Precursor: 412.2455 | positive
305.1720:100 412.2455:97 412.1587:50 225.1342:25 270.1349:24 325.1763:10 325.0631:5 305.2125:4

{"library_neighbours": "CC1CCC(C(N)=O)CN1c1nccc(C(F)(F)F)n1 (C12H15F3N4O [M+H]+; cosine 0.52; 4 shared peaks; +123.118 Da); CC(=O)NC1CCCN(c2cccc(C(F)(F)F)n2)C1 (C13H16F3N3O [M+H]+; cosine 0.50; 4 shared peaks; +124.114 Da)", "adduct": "[M+H]+", "formula": "C21H29N7O2", "fragments": "325.1763 C17H21N6O+, 305.1720 C14H21N6O2+, 270.1349 C14H16N5O+", "rdbe": "11", "instrument": "Orbitrap ID-X", "collision_energy": "NCE 20"}
